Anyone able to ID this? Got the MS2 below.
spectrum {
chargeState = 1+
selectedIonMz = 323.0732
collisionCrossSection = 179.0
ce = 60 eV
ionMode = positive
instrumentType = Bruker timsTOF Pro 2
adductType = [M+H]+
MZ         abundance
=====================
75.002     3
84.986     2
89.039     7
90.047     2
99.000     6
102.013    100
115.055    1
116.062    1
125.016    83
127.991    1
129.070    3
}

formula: C14H15ClN4OS
smiles: c1nnc(NC(=O)NC(c2ccc(Cl)cc2)C2CCC2)s1
